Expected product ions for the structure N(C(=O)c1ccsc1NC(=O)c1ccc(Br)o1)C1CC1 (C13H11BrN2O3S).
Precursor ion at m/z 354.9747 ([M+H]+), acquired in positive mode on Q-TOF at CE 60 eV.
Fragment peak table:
m/z (Th), Rel. Int., ion
116.934, 20, C3H2Br+
135.014, 6, C7H5NS+
144.928, 4, C4H2BrO+
151.980, 5, C6H2NO2S+
163.009, 4, C8H5NOS+
172.924, 100, C5H2BrO2+
191.004, 14, 
CCS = 172.2
